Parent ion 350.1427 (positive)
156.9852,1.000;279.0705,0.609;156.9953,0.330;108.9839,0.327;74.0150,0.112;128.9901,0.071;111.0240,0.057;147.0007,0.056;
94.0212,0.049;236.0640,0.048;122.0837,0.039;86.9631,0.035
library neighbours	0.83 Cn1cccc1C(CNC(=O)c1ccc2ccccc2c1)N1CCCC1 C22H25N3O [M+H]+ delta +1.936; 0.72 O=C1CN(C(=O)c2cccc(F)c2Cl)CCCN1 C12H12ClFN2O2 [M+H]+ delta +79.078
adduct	[M+H]+
formula	C18H21ClFN3O
fragments	279.0705 C14H13ClFN2O+, 156.9852 C7H3ClFO+, 128.9901 C6H3ClF+, 108.9839 C6H2Cl+, 94.0212 C6H3F+
neutral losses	C4H9N (pyrrolidine) to 279.0705
rdbe	9
groups	amide; tertiary amine; benzene ring; pyrrolidine; aryl fluoride; aryl chloride
smiles	Cn1cccc1C(CNC(=O)c1ccc(F)cc1Cl)N1CCCC1
instrument	Orbitrap ID-X, MSn scans merged into one pseudo-MS2
collision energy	NCE 15/20/40/60 merged
